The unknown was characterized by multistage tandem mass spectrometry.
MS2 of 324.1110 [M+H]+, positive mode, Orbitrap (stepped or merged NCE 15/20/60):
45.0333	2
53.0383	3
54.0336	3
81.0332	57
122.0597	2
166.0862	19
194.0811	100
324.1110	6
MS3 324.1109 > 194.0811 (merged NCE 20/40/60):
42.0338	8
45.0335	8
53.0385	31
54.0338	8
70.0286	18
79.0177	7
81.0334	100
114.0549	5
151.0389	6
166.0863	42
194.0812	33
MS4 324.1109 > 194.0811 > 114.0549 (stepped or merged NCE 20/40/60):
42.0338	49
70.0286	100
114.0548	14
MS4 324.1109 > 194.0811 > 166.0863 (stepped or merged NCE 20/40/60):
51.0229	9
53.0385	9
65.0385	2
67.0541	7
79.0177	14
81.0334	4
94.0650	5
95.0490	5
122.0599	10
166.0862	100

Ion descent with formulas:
C15H19ClN3O3+ -(C5H7ClN2)-> C10H12NO3+ -(C5H4O)-> C5H8NO2+
C15H19ClN3O3+ -(C5H7ClN2)-> C10H12NO3+ -(CO)-> C9H12NO2+
Chemical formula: C15H18ClN3O3. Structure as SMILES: Cc1nn(Cc2ccc(C(=O)N3CCOCC3)o2)c(C)c1Cl.
